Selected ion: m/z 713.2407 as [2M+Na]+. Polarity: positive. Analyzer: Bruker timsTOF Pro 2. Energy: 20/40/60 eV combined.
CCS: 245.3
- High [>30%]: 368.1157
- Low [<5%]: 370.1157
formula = C16H19N5O2S
rdbe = 10
